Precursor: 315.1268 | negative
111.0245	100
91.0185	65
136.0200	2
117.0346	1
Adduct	[M-H]-
Formula	C16H17FN4O2
Smiles	O=C(NCc1nnc(C2CC2)n1C1CC1)c1c(O)cccc1F
Instrument	Bruker timsTOF Pro 2
Collision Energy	60 eV
